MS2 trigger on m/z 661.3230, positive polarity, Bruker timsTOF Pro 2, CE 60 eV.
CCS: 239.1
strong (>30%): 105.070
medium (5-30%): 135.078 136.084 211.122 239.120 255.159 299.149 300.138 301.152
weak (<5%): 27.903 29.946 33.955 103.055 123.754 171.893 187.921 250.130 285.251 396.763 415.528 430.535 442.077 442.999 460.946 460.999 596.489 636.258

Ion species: [2M+H]+. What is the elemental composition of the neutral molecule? C18H22N2O4. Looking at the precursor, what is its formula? C36H45N4O8+. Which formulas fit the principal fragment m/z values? 239.120 C15H15N2O+, 211.122 C14H15N2+, 105.070 C8H9+. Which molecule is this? (2R,3R)-2-(1-{[3-(methoxymethyl)phenyl]methyl}-1H-pyrazol-4-yl)oxane-3-carboxylic acid. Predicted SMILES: COCc1cccc(Cn2cc(C3OCCCC3C(=O)O)cn2)c1.
